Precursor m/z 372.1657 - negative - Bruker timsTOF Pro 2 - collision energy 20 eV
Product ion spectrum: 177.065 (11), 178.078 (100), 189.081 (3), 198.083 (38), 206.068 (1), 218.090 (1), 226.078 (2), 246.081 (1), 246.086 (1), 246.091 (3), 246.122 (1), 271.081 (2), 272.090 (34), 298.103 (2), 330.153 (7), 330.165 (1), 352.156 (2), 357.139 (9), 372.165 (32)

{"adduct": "[M-H]-", "formula": "C16H22F3N5O2", "smiles": "CC(=O)NC(C)(C)c1noc(C(C)c2c(C)nn(CC(F)(F)F)c2C)n1"}
